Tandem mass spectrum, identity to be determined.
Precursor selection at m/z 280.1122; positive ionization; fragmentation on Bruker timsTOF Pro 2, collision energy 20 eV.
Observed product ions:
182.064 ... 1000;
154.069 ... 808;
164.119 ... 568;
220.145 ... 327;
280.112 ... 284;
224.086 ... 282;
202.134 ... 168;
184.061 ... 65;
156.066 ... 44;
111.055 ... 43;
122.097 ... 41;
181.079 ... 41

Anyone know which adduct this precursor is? [M+H]+
Theoretical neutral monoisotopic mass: 279.1041
Best-matching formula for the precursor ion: C13H18N3O2S+
What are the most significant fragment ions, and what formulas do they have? 224.086 C10H14N3OS+, 182.064 C9H12NOS+, 154.069 C8H12NS+, 111.055 C5H7N2O+
m/z 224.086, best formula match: C10H14N3OS+
Neutral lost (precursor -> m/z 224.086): C3H4O
Write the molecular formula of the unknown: C13H17N3O2S
Count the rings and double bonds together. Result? 7
Substructure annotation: thiazole
Candidate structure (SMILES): CCc1nc(Cn2c3c(sc2=O)CC(C)CC3)no1
